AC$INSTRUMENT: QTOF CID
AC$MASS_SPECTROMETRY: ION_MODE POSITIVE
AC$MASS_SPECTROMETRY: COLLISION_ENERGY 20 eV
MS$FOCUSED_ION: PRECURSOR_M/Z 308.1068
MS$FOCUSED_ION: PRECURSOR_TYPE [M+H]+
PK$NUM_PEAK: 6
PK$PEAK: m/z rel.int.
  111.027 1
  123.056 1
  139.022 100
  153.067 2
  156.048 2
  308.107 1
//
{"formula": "C14H17N3O3S", "smiles": "CCc1ccsc1C(=O)NC1(c2ncon2)CCOCC1", "name": "3-ethyl-N-[4-(1,2,4-oxadiazol-3-yl)oxan-4-yl]thiophene-2-carboxamide"}
